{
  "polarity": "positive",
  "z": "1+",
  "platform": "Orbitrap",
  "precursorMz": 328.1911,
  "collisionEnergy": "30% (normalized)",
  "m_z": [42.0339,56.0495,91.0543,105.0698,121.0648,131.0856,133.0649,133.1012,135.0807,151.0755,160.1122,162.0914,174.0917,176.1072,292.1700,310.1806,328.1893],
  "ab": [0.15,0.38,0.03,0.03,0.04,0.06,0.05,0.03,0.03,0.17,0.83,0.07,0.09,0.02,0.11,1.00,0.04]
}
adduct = [M+H]+
formula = C20H25NO3
precursor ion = C20H26NO3+
fragments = 310.1806 C20H24NO2+, 160.1122 C11H14N+, 151.0755 C9H11O2+, 56.0495 C3H6N+, 42.0339 C2H4N+
neutral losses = H2O (water) to 310.1806
groups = phenol, alcohol, tertiary amine, benzene ring, piperidine
name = Traxoprodil
smiles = CC(C(O)c1ccc(O)cc1)N1CCC(O)(c2ccccc2)CC1
